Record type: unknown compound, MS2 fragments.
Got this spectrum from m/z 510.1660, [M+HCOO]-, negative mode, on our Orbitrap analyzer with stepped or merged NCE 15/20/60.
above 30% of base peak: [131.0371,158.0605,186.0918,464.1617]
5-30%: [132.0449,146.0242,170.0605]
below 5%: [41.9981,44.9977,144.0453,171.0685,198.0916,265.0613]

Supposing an [M+HCOO]- ion, M works out to 510.1660 - 44.9982 = 465.1678 Da.
Candidate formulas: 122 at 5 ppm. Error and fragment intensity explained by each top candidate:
C22H24N7O3P -0.1 ppm, 70%
C23H24ClN7O2 -0.4 ppm, 70%
C23H23F4N3O3 +0.5 ppm, 70%
C20H27N5O6S -0.9 ppm, 70%
C28H23N3O4 -2.3 ppm, 70%
Candidate C28H23N3O4 preferred (-2.3 ppm, RDBE 19); candidates such as C22H24N7O3P achieve the same coverage only with more heteroatom kinds.
Interpreting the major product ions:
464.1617 C28H22N3O4-, loss of formic acid from the adduct (CH2O2)
186.0918 C12H12NO-, loss of C17H12N2O5
158.0605 C10H8NO-, loss of C19H16N2O5
132.0449 C8H6NO-, loss of C21H18N2O5
131.0371 C8H5NO-, loss of C21H19N2O5
Putative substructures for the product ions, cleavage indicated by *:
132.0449 *C1C(=O)Nc2ccccc21
131.0371 *C1C(=O)Nc2ccccc21
Output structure O=C1Nc2ccccc2C1C1CCN(C(=O)c2cccc(N3C(=O)c4ccccc4C3=O)c2)CC1, formula C28H23N3O4.
